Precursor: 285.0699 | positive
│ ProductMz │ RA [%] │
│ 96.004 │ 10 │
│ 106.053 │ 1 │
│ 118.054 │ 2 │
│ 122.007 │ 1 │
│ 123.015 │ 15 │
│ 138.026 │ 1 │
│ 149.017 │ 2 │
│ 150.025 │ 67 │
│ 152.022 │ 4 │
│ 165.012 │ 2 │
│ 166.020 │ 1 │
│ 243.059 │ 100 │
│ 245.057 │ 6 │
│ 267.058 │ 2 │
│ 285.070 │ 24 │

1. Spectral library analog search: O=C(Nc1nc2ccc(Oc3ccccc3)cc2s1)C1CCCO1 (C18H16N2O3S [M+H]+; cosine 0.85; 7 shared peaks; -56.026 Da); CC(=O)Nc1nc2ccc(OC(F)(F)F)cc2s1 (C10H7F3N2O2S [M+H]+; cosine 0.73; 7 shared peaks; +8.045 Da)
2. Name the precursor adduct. [M+H]+
3. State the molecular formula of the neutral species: C15H12N2O2S
4. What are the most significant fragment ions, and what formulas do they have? 243.059 C13H11N2OS+; 150.025 C7H6N2S+; 123.015 C6H5NS+
5. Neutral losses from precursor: C2H2O (ketene) to 243.059
6. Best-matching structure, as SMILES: CC(=O)Nc1nc2ccc(Oc3ccccc3)cc2s1
7. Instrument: Bruker timsTOF Pro 2
8. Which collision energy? stepped 20/40/60 eV
9. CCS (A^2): 167.1
